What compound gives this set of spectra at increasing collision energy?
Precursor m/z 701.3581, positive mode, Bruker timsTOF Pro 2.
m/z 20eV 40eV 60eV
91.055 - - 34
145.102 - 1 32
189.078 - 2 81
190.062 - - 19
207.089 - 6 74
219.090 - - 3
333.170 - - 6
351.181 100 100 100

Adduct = [2M+H]+
Fragments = 351.181 C20H23N4O2+, 207.089 C9H11N4O2+, 190.062 C9H8N3O2+, 189.078 C9H9N4O+, 145.102 C11H13+, 91.055 C7H7+
Formula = C20H22N4O2
Smiles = Cc1cc(C(=O)NCC2(c3ccccc3)CCC2)c2c(=O)[nH]n(C)c2n1
